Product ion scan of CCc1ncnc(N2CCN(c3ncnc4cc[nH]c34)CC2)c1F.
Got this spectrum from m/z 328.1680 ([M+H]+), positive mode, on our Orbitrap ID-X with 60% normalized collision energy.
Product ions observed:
44.0494 5
91.0542 7
93.0445 6
120.0554 6
121.0647 10
125.0506 4
134.0712 31
141.0822 5
144.0557 6
153.0695 7
161.0822 100
168.0933 68
179.0853 6
187.0979 19
194.1090 40
